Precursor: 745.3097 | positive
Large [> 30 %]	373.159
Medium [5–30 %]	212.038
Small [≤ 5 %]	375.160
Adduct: [2M+H]+
Formula: C20H24N2O3S
Smiles: Cc1cc(S(N)(=O)=O)cc(C(=O)N2CCCCC2c2ccccc2)c1C
Name: 3,4-dimethyl-5-(2-phenylpiperidine-1-carbonyl)benzene-1-sulfonamide
Instrument: Bruker timsTOF Pro 2
Collision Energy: 40 eV
Ccs: 259.8
